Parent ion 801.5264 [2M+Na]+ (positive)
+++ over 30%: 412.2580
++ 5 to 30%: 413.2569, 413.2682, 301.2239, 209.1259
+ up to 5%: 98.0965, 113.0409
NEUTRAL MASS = 389.2678
FORMULA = C22H35N3O3
NAME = 2-[(1-{[2,2-dimethyl-1-(2-methylphenyl)propyl]carbamoyl}azepan-4-yl)(methyl)amino]acetic acid
SMILES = Cc1ccccc1C(NC(=O)N1CCCC(N(C)CC(=O)O)CC1)C(C)(C)C
INSTRUMENT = Bruker timsTOF Pro 2
COLLISION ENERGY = 60 eV
